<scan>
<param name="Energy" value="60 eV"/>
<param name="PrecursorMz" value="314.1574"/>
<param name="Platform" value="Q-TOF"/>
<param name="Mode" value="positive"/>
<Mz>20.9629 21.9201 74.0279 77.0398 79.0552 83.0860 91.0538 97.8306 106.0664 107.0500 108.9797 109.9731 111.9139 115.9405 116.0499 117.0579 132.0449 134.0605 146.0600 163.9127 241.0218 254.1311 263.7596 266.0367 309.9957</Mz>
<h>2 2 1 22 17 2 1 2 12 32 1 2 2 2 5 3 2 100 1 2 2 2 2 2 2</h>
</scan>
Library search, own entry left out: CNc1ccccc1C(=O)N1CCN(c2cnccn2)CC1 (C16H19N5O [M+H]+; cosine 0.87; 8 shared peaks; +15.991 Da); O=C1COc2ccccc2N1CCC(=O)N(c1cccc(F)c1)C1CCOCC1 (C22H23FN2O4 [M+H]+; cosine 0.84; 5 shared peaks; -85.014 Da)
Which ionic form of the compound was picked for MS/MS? [M+H]+
Q: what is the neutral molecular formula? C16H21F2NO3
Ion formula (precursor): C16H22F2NO3+
Which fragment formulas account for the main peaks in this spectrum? 134.0605 C8H8NO+; 116.0499 C8H6N+
Resolved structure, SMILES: Cc1cccc(OC(F)F)c1NC(=O)COC1CCCCC1
Name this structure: 2-(cyclohexyloxy)-N-[2-(difluoromethoxy)-6-methylphenyl]acetamide
